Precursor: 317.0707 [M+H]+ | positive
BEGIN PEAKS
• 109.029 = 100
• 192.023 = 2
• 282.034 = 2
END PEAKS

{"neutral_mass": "316.0630", "formula": "C14H12N4O3S", "smiles": "Cc1occc1C(=O)Nc1nc(-c2c[nH]c(C(N)=O)c2)cs1", "name": "4-[2-(2-methylfuran-3-amido)-1,3-thiazol-4-yl]-1H-pyrrole-2-carboxamide", "instrument": "Bruker timsTOF Pro 2", "collision_energy": "40 eV", "ccs": "176.2"}
